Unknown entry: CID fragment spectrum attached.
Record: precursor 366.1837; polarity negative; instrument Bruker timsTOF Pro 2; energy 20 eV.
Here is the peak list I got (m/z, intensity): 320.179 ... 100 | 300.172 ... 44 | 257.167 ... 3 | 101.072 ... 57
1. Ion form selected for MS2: [M+HCOO]-
2. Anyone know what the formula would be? C17H24FN3O2
3. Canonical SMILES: CCNC(=O)CNC(=O)NC(c1ccccc1F)C1CCCC1
